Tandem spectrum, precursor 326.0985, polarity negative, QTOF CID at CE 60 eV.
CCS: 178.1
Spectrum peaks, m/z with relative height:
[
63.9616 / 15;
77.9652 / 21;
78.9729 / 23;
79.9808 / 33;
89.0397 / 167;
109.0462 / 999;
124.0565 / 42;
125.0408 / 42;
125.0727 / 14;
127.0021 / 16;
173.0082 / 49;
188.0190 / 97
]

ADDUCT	[M-H]-
FORMULA	C14H18FN3O3S
SMILES	Cc1cc(F)ccc1S(=O)(=O)NCc1coc(CN(C)C)n1
